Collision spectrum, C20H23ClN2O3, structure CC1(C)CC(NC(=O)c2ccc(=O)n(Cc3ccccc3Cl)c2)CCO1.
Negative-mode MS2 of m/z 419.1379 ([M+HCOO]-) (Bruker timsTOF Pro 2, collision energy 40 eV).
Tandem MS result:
strong (>30%): 216.023 [C12H7ClNO-] 371.117 373.131 [C20H22ClN2O3-] 218.038 [C12H9ClNO-] 182.062 [C12H8NO-] 337.153 [C20H21N2O3-]
weak (<5%): 372.125 374.129
Ion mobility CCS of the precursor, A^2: 203.3
